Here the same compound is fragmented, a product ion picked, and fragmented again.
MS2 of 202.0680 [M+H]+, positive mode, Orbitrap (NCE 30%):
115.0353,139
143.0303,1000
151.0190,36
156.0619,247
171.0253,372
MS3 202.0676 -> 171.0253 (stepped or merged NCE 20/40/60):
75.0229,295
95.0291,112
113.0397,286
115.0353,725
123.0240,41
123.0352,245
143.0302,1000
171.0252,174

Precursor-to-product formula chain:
C9H10F2NO2+ -(CH5N)-> C8H5F2O2+
1. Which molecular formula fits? C9H9F2NO2
2. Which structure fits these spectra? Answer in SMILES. CNC(C(=O)O)c1ccc(F)cc1F
